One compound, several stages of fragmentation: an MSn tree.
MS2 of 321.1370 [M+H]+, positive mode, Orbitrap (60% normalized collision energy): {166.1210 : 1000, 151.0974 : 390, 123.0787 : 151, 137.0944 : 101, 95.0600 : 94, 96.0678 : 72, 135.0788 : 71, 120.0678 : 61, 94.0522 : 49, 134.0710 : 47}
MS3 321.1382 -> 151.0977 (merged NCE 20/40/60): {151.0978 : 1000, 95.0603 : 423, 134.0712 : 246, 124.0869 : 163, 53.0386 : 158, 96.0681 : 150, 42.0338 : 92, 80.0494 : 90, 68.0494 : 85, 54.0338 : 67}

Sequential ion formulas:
C15H21N4O2S+ -(C8H10O2S)-> C7H11N4+
What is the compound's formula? C15H20N4O2S. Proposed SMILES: c1(C)nc(N(C)C)nc(C)c1NS(=O)(=O)Cc1ccccc1.
